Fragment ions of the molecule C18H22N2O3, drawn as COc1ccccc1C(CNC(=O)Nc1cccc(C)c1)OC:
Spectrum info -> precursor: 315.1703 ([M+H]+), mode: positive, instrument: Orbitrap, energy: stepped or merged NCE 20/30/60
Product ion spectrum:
91.054 ... 83 "C7H7+"
93.070 ... 33 "C7H9+"
105.070 ... 23 "C8H9+"
118.065 ... 312 "C8H8N+"
119.073 ... 33 "C8H9N+"
121.065 ... 231 "C8H9O+"
123.080 ... 30 "C8H11O+"
135.068 ... 72 "C8H9NO+"
150.091 ... 1000 "C9H12NO+"
283.144 ... 115 "C17H19N2O2+"
